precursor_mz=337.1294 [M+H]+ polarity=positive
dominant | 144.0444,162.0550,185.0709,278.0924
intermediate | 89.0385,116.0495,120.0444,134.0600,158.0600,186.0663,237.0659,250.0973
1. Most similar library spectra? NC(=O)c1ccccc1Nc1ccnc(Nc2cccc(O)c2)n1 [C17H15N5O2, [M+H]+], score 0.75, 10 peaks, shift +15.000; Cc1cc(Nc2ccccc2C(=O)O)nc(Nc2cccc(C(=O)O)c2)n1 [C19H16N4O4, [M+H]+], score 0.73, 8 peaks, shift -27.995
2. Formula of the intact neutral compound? C18H16N4O3
3. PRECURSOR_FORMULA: C18H17N4O3+
4. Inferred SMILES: Cc1cc(Nc2ccccc2C(=O)O)nc(Nc2cccc(O)c2)n1
5. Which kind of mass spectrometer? Orbitrap ID-X
6. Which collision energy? NCE 60%
